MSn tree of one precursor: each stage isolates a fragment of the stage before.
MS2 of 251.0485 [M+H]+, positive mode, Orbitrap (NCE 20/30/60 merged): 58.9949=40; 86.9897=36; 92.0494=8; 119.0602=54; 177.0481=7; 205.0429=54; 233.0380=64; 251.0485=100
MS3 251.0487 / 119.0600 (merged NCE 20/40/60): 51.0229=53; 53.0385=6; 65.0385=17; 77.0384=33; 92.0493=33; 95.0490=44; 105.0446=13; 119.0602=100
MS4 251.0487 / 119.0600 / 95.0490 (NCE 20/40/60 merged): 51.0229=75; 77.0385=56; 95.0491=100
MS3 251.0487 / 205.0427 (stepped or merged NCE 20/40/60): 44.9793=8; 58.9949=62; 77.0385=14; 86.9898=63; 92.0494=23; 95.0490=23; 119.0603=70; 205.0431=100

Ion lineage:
C11H11N2O3S+, minus C4H4O3S gives C7H7N2+
C11H11N2O3S+, minus CH2O2 gives C10H9N2OS+
{"formula": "C11H10N2O3S", "smiles": "C1(Nc2ccccc2)=NC(=O)C(CC(=O)O)S1"}
